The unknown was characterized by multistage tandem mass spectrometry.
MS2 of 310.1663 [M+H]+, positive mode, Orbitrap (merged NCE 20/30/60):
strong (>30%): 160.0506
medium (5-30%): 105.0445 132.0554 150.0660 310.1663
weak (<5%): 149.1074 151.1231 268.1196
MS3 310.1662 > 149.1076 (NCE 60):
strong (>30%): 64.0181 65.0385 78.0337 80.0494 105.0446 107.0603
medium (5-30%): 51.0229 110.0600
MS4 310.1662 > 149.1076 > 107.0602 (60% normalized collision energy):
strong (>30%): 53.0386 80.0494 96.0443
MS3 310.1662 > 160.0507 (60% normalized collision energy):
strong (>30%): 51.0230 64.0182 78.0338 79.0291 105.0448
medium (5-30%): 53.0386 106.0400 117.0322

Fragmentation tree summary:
C17H20N5O+ -(C8H7N3O)-> C9H13N2+ -(C3H6)-> C6H7N2+
C17H20N5O+ -(C9H14N2)-> C8H6N3O+
formula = C17H19N5O
smiles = n1[nH]c(C)c2cc(C(=O)N(Cc3ccccn3)C(C)C)cnc12
